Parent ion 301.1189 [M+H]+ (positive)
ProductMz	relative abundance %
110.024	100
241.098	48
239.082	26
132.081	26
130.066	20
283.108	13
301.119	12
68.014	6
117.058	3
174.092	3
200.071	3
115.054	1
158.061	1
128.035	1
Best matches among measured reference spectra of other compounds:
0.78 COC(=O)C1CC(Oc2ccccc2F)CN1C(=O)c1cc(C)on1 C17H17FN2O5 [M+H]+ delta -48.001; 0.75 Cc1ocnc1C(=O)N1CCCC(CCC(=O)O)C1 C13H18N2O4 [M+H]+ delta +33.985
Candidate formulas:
C9H22ClN4O3P (-0.6 ppm), C16H16N2O4 (+2.1 ppm), C19H15F3 (-3.2 ppm), C14H21FN2S2 (-4.6 ppm); 42 CHNOPSFCl formulas within 10 ppm
Proposed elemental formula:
C16H16N2O4
Identify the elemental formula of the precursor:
C16H17N2O4+
What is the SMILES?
OC(=O)CC1CCN(C(=O)c2ncoc2C)c2ccccc21
Instrument:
Bruker timsTOF Pro 2
Which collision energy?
20/40/60 eV combined
CCS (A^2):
162.0
